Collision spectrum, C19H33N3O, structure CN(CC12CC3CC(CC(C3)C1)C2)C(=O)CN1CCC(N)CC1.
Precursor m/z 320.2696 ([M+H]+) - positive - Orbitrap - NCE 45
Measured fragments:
# +++ above 30% of base peak
70.0650 [C4H8N+], 96.0807 [C6H10N+], 113.1072 [C6H13N2+]
# ++ 5-30%
44.0495 [C2H6N+], 303.2434 [C19H31N2O+], 320.2697 [C19H34N3O+]
# + below 5%
98.0964 [C6H12N+], 149.1325 [C11H17+]
